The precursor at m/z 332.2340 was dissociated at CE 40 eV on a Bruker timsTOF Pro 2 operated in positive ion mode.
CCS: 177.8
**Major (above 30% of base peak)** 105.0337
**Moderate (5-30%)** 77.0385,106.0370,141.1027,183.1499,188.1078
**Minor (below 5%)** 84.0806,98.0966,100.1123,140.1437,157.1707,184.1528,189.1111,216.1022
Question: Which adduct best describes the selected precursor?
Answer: [M+H]+
Question: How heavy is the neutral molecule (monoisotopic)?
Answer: 331.2260
Question: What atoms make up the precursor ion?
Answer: C19H30N3O2+
Question: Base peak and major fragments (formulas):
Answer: 188.1078 C12H14NO+; 183.1499 C10H19N2O+; 141.1027 C7H13N2O+; 105.0337 C7H5O+; 77.0385 C6H5+
Question: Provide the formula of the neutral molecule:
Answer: C19H29N3O2
Question: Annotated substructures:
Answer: amide; tertiary amine; benzene ring; piperidine
Question: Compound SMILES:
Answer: CCN(CC)CCNC(=O)C1CCCCN1C(=O)c1ccccc1
